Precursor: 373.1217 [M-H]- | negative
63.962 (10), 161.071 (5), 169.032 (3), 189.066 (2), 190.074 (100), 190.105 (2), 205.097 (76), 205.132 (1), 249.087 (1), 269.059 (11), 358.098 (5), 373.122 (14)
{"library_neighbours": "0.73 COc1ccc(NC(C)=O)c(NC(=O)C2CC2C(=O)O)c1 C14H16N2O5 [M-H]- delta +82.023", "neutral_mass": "374.1300", "formula": "C19H22N2O4S", "fragments": "269.059 C11H13N2O4S-; 205.097 C11H13N2O2-; 190.074 C10H10N2O2-; 161.071 C9H9N2O-; 63.962 O2S-", "smiles": "COc1ccc(NS(=O)(=O)CCc2ccccc2)cc1N1CCCC1=O", "instrument": "Orbitrap ID-X", "collision_energy": "stepped or merged NCE 20/30/60"}
